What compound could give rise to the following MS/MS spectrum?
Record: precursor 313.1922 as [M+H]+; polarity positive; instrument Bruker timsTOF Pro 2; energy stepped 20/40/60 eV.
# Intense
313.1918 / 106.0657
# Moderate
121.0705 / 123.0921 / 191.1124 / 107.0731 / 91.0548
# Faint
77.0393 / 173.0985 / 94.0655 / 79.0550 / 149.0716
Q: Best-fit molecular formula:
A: C19H24N2O2
Q: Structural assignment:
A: COc1ccccc1CC(C)CC(=O)NCc1ccc(C)nc1
